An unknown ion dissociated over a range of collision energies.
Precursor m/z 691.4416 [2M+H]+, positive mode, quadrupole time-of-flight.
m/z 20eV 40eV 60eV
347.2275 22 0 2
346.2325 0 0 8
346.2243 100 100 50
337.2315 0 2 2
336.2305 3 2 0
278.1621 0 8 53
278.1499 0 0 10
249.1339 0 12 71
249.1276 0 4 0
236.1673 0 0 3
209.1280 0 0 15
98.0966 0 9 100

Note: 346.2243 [C18H28N5O2+] is the top peak at low CE, replaced by 98.0966 [C6H12N+] once the energy is high.
Fragments	346.2243 C18H28N5O2+, 278.1621 C13H20N5O2+, 249.1339 C12H17N4O2+, 209.1280 C11H17N2O2+, 98.0966 C6H12N+
Formula	C18H27N5O2
Smiles	O=C(C1CC(=O)N(C2CCCC2)C1)N1CCC(Cn2cncn2)CC1
